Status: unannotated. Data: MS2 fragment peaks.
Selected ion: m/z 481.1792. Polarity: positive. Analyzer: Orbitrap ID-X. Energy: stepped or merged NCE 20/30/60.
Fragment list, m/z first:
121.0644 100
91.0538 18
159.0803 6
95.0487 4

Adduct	[M+H]+
Neutral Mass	480.1719
Precursor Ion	C26H29N2O5S+
Fragments	159.0803 C11H11O+, 121.0644 C8H9O+, 91.0538 C7H7+
Diagnostic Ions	91.0538 = benzyl/tropylium
Formula	C26H28N2O5S
Rdbe	14
Groups	amide, methoxy, benzene ring
Smiles	COc1cccc(CN(C(=O)c2cc(-c3ccc4c(c3)CCCC4)on2)C2CCS(=O)(=O)C2)c1
